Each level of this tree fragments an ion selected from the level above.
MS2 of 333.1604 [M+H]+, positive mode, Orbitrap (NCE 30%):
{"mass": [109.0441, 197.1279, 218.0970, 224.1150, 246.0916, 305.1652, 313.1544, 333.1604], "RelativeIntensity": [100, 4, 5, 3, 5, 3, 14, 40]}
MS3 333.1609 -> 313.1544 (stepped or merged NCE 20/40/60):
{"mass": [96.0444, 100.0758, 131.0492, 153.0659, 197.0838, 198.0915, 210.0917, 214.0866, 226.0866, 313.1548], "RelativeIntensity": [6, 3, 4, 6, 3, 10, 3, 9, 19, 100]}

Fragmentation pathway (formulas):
C18H22FN2O3+ -(FH)-> C18H21N2O3+
{"formula": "C18H21FN2O3", "smiles": "CC(C)NC(=O)Cn1cc(OCc2ccccc2F)c(=O)cc1C"}
